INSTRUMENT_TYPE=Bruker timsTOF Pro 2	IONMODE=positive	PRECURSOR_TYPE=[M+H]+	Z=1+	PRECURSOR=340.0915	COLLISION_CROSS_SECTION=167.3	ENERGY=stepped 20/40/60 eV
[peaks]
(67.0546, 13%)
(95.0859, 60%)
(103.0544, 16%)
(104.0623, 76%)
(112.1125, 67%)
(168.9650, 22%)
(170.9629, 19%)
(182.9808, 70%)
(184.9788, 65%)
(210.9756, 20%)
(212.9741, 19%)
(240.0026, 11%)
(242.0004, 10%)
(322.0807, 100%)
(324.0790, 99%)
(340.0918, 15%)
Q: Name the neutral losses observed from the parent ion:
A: H2O (water) to 322.0807
Q: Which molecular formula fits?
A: C16H22BrNO2
Q: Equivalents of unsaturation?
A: 6
Q: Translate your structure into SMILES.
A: O=C(CCc1ccccc1Br)NCC1CCCC(O)C1
